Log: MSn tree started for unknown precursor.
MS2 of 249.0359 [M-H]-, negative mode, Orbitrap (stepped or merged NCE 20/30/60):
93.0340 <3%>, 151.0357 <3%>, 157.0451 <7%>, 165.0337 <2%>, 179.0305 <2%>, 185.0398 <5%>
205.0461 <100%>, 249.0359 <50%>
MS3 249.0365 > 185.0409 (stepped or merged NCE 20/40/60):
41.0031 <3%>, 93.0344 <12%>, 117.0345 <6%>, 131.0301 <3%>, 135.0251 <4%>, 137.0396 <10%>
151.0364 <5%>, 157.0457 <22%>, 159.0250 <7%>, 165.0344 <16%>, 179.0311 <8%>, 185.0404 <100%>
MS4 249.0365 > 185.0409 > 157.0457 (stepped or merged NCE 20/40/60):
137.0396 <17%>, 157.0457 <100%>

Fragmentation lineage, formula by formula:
C13H7F2O3- -(CHFO2)-> C12H6FO- -(CO)-> C11H6F-
So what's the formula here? C13H8F2O3
Classification: Benzenoids > Benzene and substituted derivatives > Biphenyls and derivatives
Which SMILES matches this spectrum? O=C(O)c1cc(-c2ccc(F)cc2F)ccc1O
Record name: diflunisal
